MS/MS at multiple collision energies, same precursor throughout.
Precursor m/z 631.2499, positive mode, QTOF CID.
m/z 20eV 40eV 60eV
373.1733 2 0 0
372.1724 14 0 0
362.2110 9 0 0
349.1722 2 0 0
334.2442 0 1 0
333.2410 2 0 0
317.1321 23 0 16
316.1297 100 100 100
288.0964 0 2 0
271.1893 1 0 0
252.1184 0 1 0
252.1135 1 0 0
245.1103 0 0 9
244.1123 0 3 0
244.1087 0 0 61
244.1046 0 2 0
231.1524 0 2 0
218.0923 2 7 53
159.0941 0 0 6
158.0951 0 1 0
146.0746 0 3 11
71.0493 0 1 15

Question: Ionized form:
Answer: [2M+H]+
Question: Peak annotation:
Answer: 316.1297 C16H18N3O4+; 244.1087 C13H14N3O2+; 218.0923 C11H12N3O2+; 146.0746 C10H10O+; 71.0493 C4H7O+
Question: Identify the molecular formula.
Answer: C16H17N3O4
Question: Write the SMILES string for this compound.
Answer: O=C1OCCCN1c1ccc(-c2noc(C3CCCO3)n2)cc1
Question: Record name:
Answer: 3-(4-{5-[(2S)-oxolan-2-yl]-1,2,4-oxadiazol-3-yl}phenyl)-1,3-oxazinan-2-one
